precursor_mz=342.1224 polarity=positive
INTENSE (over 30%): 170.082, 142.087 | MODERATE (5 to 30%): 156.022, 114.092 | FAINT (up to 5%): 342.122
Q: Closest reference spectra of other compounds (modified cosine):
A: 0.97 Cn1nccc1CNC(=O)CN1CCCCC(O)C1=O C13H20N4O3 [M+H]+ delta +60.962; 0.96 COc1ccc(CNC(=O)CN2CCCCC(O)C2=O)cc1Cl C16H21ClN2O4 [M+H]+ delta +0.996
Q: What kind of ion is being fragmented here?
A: [M+H]+
Q: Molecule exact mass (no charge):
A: 341.1142
Q: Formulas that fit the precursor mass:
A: C16H15F4N3O (0.0 ppm), C8H19F4N5O3S (+1.9 ppm), C15H20ClN3O4 (+2.6 ppm), C9H12F5N9 (+4.5 ppm), C15H20ClF4NO (-5.4 ppm); 63 CHNOPSFCl formulas within 10 ppm
Q: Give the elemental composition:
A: C15H20ClN3O4
Q: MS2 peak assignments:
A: 170.082 C8H12NO3+, 156.022 C7H7ClNO+, 142.087 C7H12NO2+, 114.092 C6H12NO+
Q: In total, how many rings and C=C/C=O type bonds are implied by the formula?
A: 7
Q: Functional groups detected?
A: amide, lactam, alcohol, methoxy, pyridine, aryl chloride
Q: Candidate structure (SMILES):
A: COc1ncc(CNC(=O)CN2CCCCC(O)C2=O)cc1Cl
Q: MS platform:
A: Bruker timsTOF Pro 2
Q: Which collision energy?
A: 20 eV
Q: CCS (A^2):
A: 171.8
